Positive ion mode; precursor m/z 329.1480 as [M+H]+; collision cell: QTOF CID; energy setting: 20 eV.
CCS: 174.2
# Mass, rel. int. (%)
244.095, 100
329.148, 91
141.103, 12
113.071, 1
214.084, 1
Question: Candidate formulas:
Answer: C16H19F3N2O2 (+2.6 ppm), C21H22ClF (+4.0 ppm), C14H30ClO2PS (+4.4 ppm), C10H22ClFN6O3 (-5.7 ppm), C15H21FN2O5 (-8.3 ppm); 50 CHNOPSFCl formulas within 10 ppm
Question: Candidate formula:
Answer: C16H19F3N2O2
Question: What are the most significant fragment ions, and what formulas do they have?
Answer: 244.095 C12H13F3NO+, 141.103 C7H13N2O+
Question: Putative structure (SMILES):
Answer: O=C(CN1CCOC(c2ccccc2C(F)(F)F)C1)NC1CC1
